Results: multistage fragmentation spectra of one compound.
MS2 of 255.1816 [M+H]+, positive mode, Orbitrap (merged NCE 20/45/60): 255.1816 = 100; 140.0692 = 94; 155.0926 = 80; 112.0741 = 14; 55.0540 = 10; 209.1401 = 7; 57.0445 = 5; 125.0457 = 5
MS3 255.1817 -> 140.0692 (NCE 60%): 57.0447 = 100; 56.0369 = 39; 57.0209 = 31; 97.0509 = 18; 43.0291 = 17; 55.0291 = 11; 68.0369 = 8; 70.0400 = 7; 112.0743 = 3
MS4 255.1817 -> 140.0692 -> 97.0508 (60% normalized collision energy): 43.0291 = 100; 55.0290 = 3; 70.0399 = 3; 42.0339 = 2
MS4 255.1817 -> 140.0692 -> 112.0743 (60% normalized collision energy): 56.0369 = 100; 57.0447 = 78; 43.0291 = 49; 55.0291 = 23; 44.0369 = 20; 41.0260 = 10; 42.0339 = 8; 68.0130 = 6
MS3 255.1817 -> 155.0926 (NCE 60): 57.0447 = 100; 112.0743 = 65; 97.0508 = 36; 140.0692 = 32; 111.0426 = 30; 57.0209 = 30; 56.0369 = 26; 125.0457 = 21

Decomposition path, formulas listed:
C12H23N4O2+ -(C7H15O)-> C5H8N4O+ -(C2H3O)-> C3H5N4+
C12H23N4O2+ -(C7H15O)-> C5H8N4O+ -(CO)-> C4H8N4+
C12H23N4O2+ -(C6H12O)-> C6H11N4O+
FORMULA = C12H22N4O2
SMILES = CCCCC(CO)Nc1nc(NC)ncc1OC
NAME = Interferon receptor agonist
